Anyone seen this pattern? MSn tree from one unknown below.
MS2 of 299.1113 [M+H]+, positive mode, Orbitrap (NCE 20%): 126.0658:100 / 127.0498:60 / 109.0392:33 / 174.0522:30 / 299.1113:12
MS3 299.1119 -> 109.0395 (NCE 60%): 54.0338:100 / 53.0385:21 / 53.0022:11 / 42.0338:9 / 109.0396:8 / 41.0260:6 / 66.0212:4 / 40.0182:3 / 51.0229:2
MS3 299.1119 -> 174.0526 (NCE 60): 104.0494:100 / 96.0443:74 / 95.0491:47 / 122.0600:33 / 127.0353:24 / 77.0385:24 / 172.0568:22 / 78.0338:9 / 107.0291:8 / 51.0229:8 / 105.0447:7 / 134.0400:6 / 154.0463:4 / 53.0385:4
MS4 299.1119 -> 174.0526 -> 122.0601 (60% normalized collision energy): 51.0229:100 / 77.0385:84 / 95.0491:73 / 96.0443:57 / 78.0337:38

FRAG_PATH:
C13H14F3N4O+ -(C8H9F3N2)-> C5H5N2O+
C13H14F3N4O+ -(C5H7N3O)-> C8H7F3N+
Which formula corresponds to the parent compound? C13H13F3N4O
Elucidated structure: c1cc(C(F)(F)F)ncc1C(C)NC(=O)c1cc(C)[nH]n1
